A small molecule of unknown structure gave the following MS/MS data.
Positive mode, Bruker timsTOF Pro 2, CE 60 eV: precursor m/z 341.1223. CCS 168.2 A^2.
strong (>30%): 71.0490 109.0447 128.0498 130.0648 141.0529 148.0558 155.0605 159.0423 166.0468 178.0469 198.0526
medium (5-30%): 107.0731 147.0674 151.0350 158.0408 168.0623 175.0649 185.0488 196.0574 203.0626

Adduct [M+H]+ -> M = 341.1223 - 1.0073 = 340.1150 Da
Accurate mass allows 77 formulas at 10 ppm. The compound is C15H15F3N4O2 (+0.9 ppm, 9 rings plus double bonds).
Fragments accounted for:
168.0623 C9H8F2N+, loss of C6H8FN3O2
166.0468 C9H6F2N+, loss of C6H10FN3O2
159.0423 C8H6F3+, loss of C7H10N4O2
71.0490 C4H7O+, loss of C11H9F3N4O
Cleaved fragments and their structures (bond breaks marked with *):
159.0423 *c1cc(C(F)(F)F)ccc1C
71.0490 *C1CCOC1
Output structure Cc1ccc(C(F)(F)F)cc1NC(=O)c1cn(C2CCOC2)nn1, formula C15H15F3N4O2.
